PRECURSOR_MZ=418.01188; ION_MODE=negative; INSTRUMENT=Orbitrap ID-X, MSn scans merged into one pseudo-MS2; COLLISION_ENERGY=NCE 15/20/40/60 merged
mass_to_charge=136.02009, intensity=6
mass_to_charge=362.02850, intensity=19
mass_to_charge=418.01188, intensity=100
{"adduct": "[M+Cl]-", "candidate_formulas": "C11H14FN3O9S (-2.6 ppm), C15H11F6NO2S (+2.6 ppm), C17H12F3NO4S (-3.7 ppm), C9H13F4N3O7S (+3.8 ppm), C10H12ClF6N5S (+4.9 ppm); 88 CHNOPSFCl formulas within 5 ppm", "formula": "C17H12F3NO4S", "fragments": "136.02009 C7H3FNO-", "class": "Organic oxygen compounds > Organooxygen compounds > Ethers", "smiles": "c1(Oc2cc(F)cc(C#N)c2)ccc(S(C)(=O)=O)c2c1CC(F)(F)C2O"}
